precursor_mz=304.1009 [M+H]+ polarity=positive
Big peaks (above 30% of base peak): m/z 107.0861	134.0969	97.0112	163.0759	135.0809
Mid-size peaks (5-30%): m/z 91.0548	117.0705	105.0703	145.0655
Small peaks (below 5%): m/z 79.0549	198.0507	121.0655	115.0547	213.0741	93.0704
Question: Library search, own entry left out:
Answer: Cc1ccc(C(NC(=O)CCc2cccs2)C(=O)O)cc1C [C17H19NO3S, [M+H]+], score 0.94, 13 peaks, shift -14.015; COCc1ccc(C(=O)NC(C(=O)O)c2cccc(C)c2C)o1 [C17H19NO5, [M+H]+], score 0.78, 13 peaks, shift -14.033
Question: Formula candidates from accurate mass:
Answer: C16H17NO3S (+2.3 ppm), C13H16ClF2N3O (-4.5 ppm), C15H20Cl2FN (-6.8 ppm); 45 CHNOPSFCl formulas within 10 ppm
Question: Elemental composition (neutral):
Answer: C16H17NO3S
Question: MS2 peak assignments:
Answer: 163.0759 C10H11O2+; 135.0809 C9H11O+; 134.0969 C9H12N+; 107.0861 C8H11+; 97.0112 C5H5S+
Question: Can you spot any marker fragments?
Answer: 91.0548 = benzyl/tropylium
Question: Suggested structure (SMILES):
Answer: Cc1cc(C)cc(C(NC(=O)Cc2ccsc2)C(=O)O)c1
Question: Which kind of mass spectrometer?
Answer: Bruker timsTOF Pro 2
Question: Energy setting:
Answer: 40 eV
Question: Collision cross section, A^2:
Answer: 246.3
